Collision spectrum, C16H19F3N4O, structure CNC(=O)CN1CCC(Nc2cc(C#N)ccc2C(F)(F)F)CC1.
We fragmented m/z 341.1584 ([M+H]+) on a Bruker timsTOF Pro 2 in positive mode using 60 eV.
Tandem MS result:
Big peaks, 30-100%: m/z 96.081 [C6H10N+]
Mid-size peaks, 5-30%: m/z 68.050 [C4H6N+] 84.081 [C5H10N+] 124.076 [C7H10NO+] 141.045 [C9H5N2+] 171.035 [C10H4FN2+] 191.042 199.067 [C12H8FN2+]
